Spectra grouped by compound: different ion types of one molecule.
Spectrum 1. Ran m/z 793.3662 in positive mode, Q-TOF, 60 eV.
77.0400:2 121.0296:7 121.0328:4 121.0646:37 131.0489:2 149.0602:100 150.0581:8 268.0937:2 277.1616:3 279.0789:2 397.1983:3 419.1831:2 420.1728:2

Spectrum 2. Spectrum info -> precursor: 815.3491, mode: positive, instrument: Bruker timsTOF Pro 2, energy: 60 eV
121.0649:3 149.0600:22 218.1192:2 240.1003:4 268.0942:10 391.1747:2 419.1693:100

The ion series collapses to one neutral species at 396.1795 from 793.3662 as [2M+H]+; 396.1799 from 815.3491 as [2M+Na]+.
formula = C21H24N4O4
fragments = from the [2M+H]+ precursor, 149.0602 C9H9O2+, 121.0646 C8H9O+, 121.0296 C7H5O2+
smiles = CCCc1nc(-c2noc(C3CCCN3C(=O)c3ccccc3OCC)n2)co1
